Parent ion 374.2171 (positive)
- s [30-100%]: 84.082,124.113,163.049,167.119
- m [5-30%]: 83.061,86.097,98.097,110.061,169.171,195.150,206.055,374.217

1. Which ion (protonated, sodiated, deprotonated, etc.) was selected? [M+H]+
2. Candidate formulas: C18H31NO7 (-0.6 ppm), C12H32FN7OS2 (+1.2 ppm), C17H26F3N5O (+2.4 ppm); 43 CHNOPSFCl formulas within 10 ppm
3. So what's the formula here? C17H26F3N5O
4. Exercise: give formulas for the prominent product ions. 206.055 C7H7F3N3O+, 195.150 C11H19N2O+, 167.119 C9H15N2O+, 163.049 C6H6F3N2+, 124.113 C8H14N+, 86.097 C5H12N+, 84.082 C5H10N+, 83.061 C4H7N2+
5. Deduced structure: Cn1cc(C(NC(=O)N2CCC(N3CCCCC3)CC2)C(F)(F)F)cn1
6. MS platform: Bruker timsTOF Pro 2
7. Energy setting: 40 eV
8. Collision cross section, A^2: 183.8
